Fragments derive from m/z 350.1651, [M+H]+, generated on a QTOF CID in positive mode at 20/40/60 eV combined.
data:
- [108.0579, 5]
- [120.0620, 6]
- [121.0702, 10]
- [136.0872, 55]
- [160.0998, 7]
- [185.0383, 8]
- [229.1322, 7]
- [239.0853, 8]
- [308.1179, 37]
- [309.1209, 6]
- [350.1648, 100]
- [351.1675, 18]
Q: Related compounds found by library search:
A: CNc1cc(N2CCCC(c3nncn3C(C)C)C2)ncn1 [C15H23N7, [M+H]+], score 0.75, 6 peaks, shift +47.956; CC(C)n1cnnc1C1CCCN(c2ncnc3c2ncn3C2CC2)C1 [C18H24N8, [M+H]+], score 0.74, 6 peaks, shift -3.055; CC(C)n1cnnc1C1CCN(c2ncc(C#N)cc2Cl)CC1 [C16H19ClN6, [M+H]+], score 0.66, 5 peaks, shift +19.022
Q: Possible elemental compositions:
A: C11H26F2N3O5P (0.0 ppm), C16H23N5O2S (+1.7 ppm), C21H20FN3O (-3.5 ppm), C11H23F4N5OS (+5.4 ppm), C11H21F2N9S (-8.7 ppm); 53 CHNOPSFCl formulas within 10 ppm
Q: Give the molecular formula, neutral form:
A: C16H23N5O2S
Q: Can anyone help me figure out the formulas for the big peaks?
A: 308.1179 C13H18N5O2S+, 239.0853 C11H15N2O2S+, 160.0998 C10H12N2+, 136.0872 C7H10N3+
Q: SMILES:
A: N1(c2ccc(S(C)(=O)=O)cn2)CCCC(c2nncn2C(C)C)C1
Q: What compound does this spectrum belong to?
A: 5-methanesulfonyl-2-{3-[4-(propan-2-yl)-4H-1,2,4-triazol-3-yl]piperidin-1-yl}pyridine
